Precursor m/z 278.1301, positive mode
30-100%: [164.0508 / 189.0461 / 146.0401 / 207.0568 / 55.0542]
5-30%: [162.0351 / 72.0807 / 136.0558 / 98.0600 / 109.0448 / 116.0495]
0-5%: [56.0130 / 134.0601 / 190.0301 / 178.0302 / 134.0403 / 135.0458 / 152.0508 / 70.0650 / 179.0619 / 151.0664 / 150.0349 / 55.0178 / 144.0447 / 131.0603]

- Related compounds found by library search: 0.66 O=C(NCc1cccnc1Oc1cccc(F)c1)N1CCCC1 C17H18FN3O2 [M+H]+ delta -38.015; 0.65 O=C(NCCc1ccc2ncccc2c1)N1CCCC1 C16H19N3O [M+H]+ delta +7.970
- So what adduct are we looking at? [M+H]+
- Neutral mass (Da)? 277.1227
- Candidate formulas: C14H16FN3O2 (+0.6 ppm), C15H20NO2P (-1.2 ppm), C11H20ClF4N (+2.8 ppm); 10 CHNOPSFCl formulas within 5 ppm
- Which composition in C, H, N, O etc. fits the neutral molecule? C14H16FN3O2
- Annotate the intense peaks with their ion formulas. 207.0568 C10H8FN2O2+; 189.0461 C10H6FN2O+; 164.0508 C9H7FNO+; 162.0351 C9H5FNO+; 146.0401 C9H5FN+; 136.0558 C8H7FN+; 72.0807 C4H10N+; 55.0542 C4H7+
- Which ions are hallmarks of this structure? 109.0448 = fluorobenzyl
- What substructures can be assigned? lactam, urea, benzene ring, pyrrolidine, aryl fluoride
- Write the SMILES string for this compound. O=C1NCCc2c1ccc(NC(=O)N1CCCC1)c2F
- Instrument: Orbitrap ID-X
- Which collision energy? NCE 60%
